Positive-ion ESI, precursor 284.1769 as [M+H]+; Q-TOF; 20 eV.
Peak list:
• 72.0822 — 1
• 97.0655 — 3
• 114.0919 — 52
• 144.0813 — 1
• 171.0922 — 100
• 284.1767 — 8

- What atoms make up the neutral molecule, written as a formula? C17H21N3O
- Annotated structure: CC(NC(=O)CCC1CC1)c1cccc(-n2cccn2)c1
